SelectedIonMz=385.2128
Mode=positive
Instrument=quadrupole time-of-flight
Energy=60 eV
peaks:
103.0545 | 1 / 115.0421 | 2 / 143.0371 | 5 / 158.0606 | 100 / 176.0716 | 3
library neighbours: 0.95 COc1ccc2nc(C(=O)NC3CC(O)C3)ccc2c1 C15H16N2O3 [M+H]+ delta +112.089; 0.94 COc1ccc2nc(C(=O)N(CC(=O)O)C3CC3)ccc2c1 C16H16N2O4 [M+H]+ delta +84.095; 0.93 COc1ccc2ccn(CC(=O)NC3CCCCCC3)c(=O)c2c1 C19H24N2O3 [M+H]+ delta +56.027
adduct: [M+H]+
neutral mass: 384.2049
candidate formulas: C15H25F5N6 (-1.5 ppm), C22H28N2O4 (+1.6 ppm), C12H30Cl2N10 (+6.1 ppm); 65 CHNOPSFCl formulas within 10 ppm
formula: C22H28N2O4
fragments: 158.0606 C10H8NO+, 143.0371 C9H5NO+
smiles: C1CN(C(=O)c2ccc3cc(OC)ccc3n2)CCC1OCC1CCCCO1
